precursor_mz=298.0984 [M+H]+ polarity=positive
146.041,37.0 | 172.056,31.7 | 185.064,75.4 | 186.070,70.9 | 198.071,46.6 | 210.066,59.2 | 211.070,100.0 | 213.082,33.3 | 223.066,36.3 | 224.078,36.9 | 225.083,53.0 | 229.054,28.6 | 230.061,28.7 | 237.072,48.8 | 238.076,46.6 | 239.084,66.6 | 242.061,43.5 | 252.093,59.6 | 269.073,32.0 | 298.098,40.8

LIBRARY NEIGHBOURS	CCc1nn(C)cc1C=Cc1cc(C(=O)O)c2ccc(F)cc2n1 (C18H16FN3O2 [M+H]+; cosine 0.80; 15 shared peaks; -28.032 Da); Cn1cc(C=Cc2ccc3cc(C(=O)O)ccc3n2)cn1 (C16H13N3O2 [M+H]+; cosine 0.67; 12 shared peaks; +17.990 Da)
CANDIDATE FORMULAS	C16H12FN3O2 (-0.8 ppm), C10H20ClN3O3S (-0.9 ppm), C14H17FNO3P (-6.3 ppm), C6H15F4N5O2S (+9.6 ppm), C10H19NO7S (+9.8 ppm); 37 CHNOPSFCl formulas within 10 ppm
FORMULA	C16H12FN3O2
FRAGMENTS	252.093 C15H11FN3+; 238.076 C14H9FN3+; 223.066 C14H8FN2+; 172.056 C11H7FN+; 146.041 C9H5FN+
NAME	7-fluoro-2-[2-(1-methyl-1H-pyrazol-5-yl)ethenyl]quinoline-4-carboxylic acid
SMILES	Cn1nccc1C=Cc1cc(C(=O)O)c2ccc(F)cc2n1
INSTRUMENT	Bruker timsTOF Pro 2
COLLISION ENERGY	40 eV
CCS	171.1
